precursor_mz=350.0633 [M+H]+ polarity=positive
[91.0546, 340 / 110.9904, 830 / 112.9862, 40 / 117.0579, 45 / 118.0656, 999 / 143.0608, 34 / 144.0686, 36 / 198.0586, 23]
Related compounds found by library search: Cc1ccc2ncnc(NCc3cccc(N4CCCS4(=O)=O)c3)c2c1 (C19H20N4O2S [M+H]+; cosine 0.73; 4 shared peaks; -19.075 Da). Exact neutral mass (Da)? 349.0555. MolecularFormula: C15H15N3O3S2. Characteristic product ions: 91.0546 = benzyl/tropylium. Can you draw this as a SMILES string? c1ccc(NCc2noc(-c3cccs3)n2)c(CS(C)(=O)=O)c1. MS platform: Bruker timsTOF Pro 2. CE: 40 eV. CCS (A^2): 171.8.
